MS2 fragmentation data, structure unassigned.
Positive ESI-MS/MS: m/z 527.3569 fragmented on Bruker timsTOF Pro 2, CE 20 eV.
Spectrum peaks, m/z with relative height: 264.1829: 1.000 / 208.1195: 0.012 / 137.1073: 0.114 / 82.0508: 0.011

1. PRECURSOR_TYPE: [2M+H]+
2. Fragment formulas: 264.1829 C13H22N5O+; 137.1073 C8H13N2+
3. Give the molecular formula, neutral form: C13H21N5O
4. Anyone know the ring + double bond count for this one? 6
5. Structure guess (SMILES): CCCc1nnc(NCc2cnn(C(C)(C)C)c2)o1
